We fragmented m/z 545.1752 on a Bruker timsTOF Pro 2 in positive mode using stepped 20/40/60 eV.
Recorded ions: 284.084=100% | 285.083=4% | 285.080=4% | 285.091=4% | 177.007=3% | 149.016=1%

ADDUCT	[2M+Na]+
FORMULA	C13H15N3OS
PRECURSOR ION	C26H30N6NaO2S2+
SMILES	CN(C(=O)CSc1nccn1C)c1ccccc1
NAME	N-methyl-2-[(1-methyl-1H-imidazol-2-yl)sulfanyl]-N-phenylacetamide
